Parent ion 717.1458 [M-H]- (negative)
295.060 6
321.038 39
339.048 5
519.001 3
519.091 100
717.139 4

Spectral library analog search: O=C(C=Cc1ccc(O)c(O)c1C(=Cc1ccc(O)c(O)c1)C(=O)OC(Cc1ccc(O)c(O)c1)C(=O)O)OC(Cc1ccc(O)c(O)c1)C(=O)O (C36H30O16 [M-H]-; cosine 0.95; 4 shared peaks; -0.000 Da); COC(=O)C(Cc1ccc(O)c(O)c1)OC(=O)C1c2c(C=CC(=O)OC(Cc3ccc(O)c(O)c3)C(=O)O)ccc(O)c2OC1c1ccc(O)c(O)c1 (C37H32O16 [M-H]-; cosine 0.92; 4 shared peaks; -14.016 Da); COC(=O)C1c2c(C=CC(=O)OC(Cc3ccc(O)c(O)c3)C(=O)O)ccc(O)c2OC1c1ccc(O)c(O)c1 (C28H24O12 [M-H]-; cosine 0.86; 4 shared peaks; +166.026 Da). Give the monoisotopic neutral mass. 718.1534. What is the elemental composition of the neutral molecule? C36H30O16. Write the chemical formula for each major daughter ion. 519.091 C27H19O11-, 295.060 C17H11O5-. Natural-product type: Shikimates and Phenylpropanoids / Lignans. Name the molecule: Salvianolic acid B. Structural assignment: c1cc(CC(OC(=O)C=Cc2ccc(O)c3c2C(C(=O)OC(Cc2ccc(O)c(O)c2)C(=O)O)C(c2ccc(O)c(O)c2)O3)C(=O)O)cc(O)c1O. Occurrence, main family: Lamiaceae. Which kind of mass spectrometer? Orbitrap ID-X. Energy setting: 15% (normalized).
